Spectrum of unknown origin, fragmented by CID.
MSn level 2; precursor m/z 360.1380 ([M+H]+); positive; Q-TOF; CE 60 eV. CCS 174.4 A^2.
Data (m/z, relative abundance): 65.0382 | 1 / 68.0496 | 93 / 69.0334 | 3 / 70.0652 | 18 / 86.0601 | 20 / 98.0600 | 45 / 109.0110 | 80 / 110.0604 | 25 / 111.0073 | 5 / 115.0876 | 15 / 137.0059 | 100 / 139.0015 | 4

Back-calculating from [M+H]+, 360.1380 - 1.0073 yields a neutral mass of 359.1307 Da.
Got 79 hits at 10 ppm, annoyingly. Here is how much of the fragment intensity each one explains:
C18H21N3O3S +1.0 ppm, 100%
C15H22FN3O4S -2.2 ppm, 100%
C13H22ClN7OS +3.4 ppm, 99%
Product-ion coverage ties C18H21N3O3S with C15H22FN3O4S; formula assigned as C18H21N3O3S (+1.0 ppm, RDBE 10).
The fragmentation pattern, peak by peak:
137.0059 C7H5OS+, loss of C11H17N3O2
110.0604 C6H8NO+, loss of C12H14N2O2S
109.0110 C6H5S+, loss of C12H17N3O3
98.0600 C5H8NO+, loss of C13H14N2O2S
68.0496 C4H6N+, loss of C14H16N2O3S
Putative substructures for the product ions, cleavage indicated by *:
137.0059 *Sc1ccccc1C(*)=O
110.0604 *Cc1c(C)noc1C
109.0110 *Sc1ccccc1*
98.0600 *c1c(C)noc1C
The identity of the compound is Cc1noc(C)c1CSc1ccccc1C(=O)N1CCC(C(N)=O)C1, formula C18H21N3O3S.
